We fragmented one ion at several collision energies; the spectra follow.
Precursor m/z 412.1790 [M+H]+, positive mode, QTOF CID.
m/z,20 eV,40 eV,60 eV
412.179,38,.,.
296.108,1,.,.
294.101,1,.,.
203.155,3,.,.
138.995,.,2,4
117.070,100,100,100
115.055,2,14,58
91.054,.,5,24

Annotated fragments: 117.070 C9H9+, 115.055 C9H7+, 91.054 C7H7+
Give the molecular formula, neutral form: C23H26ClN3O2
Any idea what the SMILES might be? c1(C=CCN2CCN(C(=O)CCNC(=O)c3ccc(Cl)cc3)CC2)ccccc1
